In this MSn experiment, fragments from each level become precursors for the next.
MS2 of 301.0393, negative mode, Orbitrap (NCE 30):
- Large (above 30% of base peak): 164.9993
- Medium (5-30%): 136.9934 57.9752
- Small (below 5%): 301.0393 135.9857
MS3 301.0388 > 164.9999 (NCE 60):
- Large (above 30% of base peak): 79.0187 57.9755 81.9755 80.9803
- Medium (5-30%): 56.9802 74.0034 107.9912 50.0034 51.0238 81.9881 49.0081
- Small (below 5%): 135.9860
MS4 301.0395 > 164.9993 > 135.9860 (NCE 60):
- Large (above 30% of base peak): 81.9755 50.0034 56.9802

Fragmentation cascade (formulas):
C13H9N4O3S- -(C7H6NO2)-> C6H3N3OS- -(HN2)-> C6H2NOS-
Ion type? [M-H]-. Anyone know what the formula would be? C13H10N4O3S. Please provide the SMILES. O=[N+]([O-])c1ccc(CSc2n[nH]c(-c3ccco3)n2)cc1.
